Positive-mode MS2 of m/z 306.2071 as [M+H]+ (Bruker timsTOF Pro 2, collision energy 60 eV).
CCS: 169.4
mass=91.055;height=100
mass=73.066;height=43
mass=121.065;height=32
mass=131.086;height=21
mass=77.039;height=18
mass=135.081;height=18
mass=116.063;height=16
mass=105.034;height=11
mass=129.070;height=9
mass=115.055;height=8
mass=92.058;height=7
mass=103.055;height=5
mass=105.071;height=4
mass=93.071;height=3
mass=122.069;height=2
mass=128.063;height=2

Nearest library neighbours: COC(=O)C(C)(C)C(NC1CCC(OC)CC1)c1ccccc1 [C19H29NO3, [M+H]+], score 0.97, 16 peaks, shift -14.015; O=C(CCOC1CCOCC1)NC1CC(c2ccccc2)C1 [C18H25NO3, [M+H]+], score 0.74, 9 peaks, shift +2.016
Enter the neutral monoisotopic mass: 305.1991
Q: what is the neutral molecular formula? C18H27NO3
Can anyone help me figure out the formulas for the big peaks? 131.086 C10H11+, 91.055 C7H7+, 73.066 C4H9O+
Lost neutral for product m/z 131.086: C8H17NO3
Do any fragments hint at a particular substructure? 91.055 = benzyl/tropylium, 77.039 = phenyl
Best-matching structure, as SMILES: COC(=O)C(C)(C)C(NC(C)C1CCOC1)c1ccccc1
Chemical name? methyl 2,2-dimethyl-3-{[1-(oxolan-3-yl)ethyl]amino}-3-phenylpropanoate
